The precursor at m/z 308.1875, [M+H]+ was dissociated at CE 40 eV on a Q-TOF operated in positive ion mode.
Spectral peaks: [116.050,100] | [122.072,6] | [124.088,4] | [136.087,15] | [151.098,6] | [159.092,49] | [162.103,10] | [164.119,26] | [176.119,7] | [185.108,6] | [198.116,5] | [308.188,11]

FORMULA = C18H21N5
SMILES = N#Cc1cccc(CN2CCCC(c3nncn3C3CC3)C2)c1
